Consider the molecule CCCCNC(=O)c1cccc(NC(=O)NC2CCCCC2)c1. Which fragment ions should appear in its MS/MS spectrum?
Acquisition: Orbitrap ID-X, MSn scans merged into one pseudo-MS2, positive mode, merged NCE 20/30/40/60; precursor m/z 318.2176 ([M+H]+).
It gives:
(318.2176, 44)  (245.1284, 37)  (236.1392, 87)  (219.1128, 100)  (163.0501, 22)  (146.0235, 50)
(120.0443, 27)  (100.1117, 36)  (94.0650, 22)  (92.0494, 14)  (90.0337, 26)  (83.0853, 10)
(65.0385, 19)  (57.0698, 15)  (55.0542, 14)  (44.0131, 9)
